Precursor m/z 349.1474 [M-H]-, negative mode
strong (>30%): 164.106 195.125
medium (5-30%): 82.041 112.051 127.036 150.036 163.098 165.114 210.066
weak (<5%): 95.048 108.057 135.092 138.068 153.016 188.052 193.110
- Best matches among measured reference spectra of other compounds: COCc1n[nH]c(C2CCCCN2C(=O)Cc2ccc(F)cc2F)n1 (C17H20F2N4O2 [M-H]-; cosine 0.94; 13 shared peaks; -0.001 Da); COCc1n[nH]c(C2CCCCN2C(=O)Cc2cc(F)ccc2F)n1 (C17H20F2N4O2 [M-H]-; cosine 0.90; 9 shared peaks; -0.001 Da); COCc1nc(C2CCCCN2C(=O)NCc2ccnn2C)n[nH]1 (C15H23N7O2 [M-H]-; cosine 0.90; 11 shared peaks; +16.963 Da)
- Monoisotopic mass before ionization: 350.1554
- What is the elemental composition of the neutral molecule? C17H20F2N4O2
- SMILES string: COCc1n[nH]c(C2CCCCN2C(=O)Cc2c(F)cccc2F)n1
- Which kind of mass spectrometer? Bruker timsTOF Pro 2
- Collision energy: 60 eV
- CCS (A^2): 184.7
